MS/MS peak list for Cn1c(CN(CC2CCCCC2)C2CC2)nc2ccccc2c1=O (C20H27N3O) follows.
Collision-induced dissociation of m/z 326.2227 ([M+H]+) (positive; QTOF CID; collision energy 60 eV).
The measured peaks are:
70.066 = 4; 82.066 = 3; 84.081 = 100; 97.102 = 9; 120.045 = 3; 132.046 = 5; 161.072 = 5; 166.160 = 6
Collision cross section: 181.1
